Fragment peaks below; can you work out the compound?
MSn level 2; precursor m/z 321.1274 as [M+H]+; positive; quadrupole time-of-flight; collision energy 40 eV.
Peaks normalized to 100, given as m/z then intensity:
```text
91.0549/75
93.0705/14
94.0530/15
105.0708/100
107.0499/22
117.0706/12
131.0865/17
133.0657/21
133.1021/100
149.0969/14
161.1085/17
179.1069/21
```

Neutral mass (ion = [M+H]+): 321.1274 - 1.0073 = 320.1201 Da.
How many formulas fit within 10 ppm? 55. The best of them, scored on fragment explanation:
C16H18ClFN4 -0.9 ppm, 100%
C14H14F2N6O +1.3 ppm, 100%
C16H20N2O3S +2.1 ppm, 100%
C11H15F3N6O2 -2.3 ppm, 100%
The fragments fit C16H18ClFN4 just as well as C16H20N2O3S, but the true formula is C16H20N2O3S (+2.1 ppm, RDBE 8).
Major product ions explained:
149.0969 C10H13O+, loss of C6H8N2O2S
133.1021 C10H13+, loss of C6H8N2O3S
131.0865 C10H11+, loss of C6H10N2O3S
117.0706 C9H9+, loss of C7H12N2O3S
107.0499 C7H7O+, loss of C9H14N2O2S
94.0530 C5H6N2+, loss of C11H15O3S
91.0549 C7H7+, loss of C9H14N2O3S
Product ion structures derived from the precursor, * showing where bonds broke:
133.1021 *c1ccc(C(C)(C)C)cc1*
131.0865 *c1ccc(C(C)(C)C)cc1*
107.0499 *c1ccc(OC)c(*)c1
94.0530 *Nc1ccccn1
Spectrum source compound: COc1ccc(C(C)(C)C)cc1S(=O)(=O)Nc1ccccn1, C16H20N2O3S.
